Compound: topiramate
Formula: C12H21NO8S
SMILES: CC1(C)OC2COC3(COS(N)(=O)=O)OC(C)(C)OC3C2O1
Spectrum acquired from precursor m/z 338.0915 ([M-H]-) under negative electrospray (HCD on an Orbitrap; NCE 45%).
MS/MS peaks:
Ion m/z | Height
77.965 | 100
95.976 | 12
